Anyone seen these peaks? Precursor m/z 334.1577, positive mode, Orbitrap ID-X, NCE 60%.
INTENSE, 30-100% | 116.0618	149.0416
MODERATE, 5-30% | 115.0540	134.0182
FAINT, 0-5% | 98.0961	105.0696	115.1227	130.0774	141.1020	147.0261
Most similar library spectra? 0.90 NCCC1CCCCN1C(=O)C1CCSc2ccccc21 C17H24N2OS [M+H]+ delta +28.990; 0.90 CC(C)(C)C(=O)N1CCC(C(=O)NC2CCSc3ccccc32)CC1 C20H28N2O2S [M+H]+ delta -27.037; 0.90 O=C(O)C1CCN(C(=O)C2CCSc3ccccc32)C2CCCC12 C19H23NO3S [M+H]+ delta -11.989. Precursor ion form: [M+H]+. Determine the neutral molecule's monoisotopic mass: 333.1511. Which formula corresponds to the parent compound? C17H23N3O2S. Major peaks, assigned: 149.0416 C9H9S+; 134.0182 C8H6S+; 116.0618 C9H8+; 115.0540 C9H7+. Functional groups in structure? amide, urea, thioether, benzene ring, piperidine. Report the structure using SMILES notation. c1ccc2c(c1)C(C(=O)N1CCCC(CNC(N)=O)C1)CCS2.
